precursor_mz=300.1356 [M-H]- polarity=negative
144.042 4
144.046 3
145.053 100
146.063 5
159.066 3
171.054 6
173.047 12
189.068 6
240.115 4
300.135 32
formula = C16H19N3O3
fragments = 240.115 C14H14N3O-, 189.068 C10H9N2O2-, 173.047 C10H7NO2-, 145.053 C9H7NO-, 144.046 C9H6NO-
smiles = CC1(C)C(=O)NCCN1C(=O)c1ccc2c(c1)CCC(=O)N2
instrument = Bruker timsTOF Pro 2
collision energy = 40 eV
ccs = 178.4
